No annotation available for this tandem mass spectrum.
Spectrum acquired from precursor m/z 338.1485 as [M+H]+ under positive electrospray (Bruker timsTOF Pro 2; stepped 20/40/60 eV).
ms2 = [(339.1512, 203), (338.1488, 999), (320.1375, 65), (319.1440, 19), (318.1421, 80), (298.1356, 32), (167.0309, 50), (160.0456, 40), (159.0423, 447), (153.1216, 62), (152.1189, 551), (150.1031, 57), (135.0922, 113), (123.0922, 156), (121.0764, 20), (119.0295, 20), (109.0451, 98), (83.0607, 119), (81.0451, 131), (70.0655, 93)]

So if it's [M+H]+, the molecule itself is 338.1485 - 1.0073 = 337.1412 Da.
Of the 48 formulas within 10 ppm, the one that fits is C17H18F3N3O (+3.0 ppm, RDBE 9).
Diagnostic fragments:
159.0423 C8H6F3+, loss of C9H13N3O
135.0922 C8H11N2+, loss of C9H8F3NO
123.0922 C7H11N2+, loss of C10H8F3NO
109.0451 C7H6F+, loss of C10H13F2N3O
83.0607 C4H7N2+, loss of C13H12F3NO
81.0451 C4H5N2+, loss of C13H14F3NO
70.0655 C4H8N+, loss of C13H11F3N2O
Identified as O=C(Cc1ccc(C(F)(F)F)cc1)N1CCCC(c2ccn[nH]2)C1 (molecular formula C17H18F3N3O).
